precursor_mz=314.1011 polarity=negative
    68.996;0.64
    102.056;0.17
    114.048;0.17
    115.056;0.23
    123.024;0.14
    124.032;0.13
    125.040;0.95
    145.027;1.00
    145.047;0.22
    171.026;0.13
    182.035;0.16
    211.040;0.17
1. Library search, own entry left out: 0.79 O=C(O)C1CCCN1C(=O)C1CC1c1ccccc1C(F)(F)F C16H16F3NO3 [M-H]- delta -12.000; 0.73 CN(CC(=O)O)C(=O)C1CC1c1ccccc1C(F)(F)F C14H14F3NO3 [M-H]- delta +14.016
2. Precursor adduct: [M-H]-
3. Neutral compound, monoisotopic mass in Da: 315.1082
4. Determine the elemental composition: C15H16F3NO3
5. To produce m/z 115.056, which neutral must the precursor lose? C6H8F3NO3
6. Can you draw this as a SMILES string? CC(C(=O)O)N(C)C(=O)C1CC1c1ccccc1C(F)(F)F
7. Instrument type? Bruker timsTOF Pro 2
8. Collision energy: 60 eV
9. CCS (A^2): 169.3
